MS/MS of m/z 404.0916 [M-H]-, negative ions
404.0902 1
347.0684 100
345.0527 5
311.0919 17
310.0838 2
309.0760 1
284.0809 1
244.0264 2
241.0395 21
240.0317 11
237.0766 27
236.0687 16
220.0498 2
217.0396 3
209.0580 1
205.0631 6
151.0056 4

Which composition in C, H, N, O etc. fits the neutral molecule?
C21H16ClN5O2
What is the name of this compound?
4-{2-[(4-CHLOROPHENYL)AMINO]-1H-1,3-BENZODIAZOLE-5-CARBONYL}-N-METHYLPYRIDINE-2-CARBOXAMIDE
Translate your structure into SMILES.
n1c(Nc2ccc(Cl)cc2)[nH]c2cc(C(=O)c3ccnc(C(=O)NC)c3)ccc12
Instrument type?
Orbitrap ID-X
Energy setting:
NCE 60
